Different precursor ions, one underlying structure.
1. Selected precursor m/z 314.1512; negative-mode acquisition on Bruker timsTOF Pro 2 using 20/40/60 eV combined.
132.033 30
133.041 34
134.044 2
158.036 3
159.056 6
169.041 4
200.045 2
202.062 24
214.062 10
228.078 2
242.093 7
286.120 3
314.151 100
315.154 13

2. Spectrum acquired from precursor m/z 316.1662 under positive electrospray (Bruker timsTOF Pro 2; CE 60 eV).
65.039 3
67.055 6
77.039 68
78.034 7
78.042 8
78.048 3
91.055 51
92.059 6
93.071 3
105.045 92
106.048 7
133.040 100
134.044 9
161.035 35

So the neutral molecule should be 315.1585 from 314.1512 as [M-H]-, 315.1589 from 316.1662 as [M+H]+.
Formula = C17H21N3O3
Fragments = from the [M+H]+ precursor, 161.035 C8H5N2O2+; 133.040 C7H5N2O+; 105.045 C6H5N2+; 91.055 C7H7+; 77.039 C6H5+
Smiles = CCOC1CC(NC(=O)c2ccc3[nH]c(=O)[nH]c3c2)C12CCC2
